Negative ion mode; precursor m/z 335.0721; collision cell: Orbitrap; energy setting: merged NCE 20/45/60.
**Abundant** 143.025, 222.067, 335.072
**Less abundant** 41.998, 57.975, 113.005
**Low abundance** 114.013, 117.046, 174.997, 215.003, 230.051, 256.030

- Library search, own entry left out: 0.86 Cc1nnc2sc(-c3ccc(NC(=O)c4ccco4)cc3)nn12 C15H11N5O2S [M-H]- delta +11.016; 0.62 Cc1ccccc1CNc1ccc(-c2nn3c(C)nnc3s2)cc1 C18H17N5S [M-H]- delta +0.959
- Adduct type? [M-H]-
- Suggest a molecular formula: C16H12N6OS
- Structural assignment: Cc1nnc2sc(-c3cccc(NC(=O)c4cccnc4)c3)nn12
